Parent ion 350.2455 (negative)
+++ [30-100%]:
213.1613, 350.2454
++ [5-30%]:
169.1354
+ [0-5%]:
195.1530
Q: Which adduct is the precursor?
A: [M-H]-
Q: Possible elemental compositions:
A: C19H33N3O3 (+1.7 ppm), C17H38NO4P (-3.0 ppm), C19H33F4N (-6.1 ppm), C17H32F3N3O (+8.6 ppm); 17 CHNOPSFCl formulas within 10 ppm
Q: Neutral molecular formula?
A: C19H33N3O3
Q: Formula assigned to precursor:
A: C19H32N3O3-
Q: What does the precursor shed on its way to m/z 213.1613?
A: C8H11NO
Q: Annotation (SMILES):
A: CCC(NC(=O)C(C(C)C)N1CC(C)OC(C)C1)c1c(C)noc1C
Q: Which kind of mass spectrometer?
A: Bruker timsTOF Pro 2
Q: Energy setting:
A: 20/40/60 eV combined
Q: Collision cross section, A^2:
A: 187.7
